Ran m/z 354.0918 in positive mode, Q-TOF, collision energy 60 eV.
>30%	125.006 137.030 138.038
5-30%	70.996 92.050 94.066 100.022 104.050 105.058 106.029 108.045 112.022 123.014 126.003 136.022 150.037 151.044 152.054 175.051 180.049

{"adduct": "[M+H]+", "formula": "C18H15N3O3S", "smiles": "Cc1ccc(-c2nc(C)c(C(=O)Nc3ccc4oc(C)nc4c3)s2)o1"}
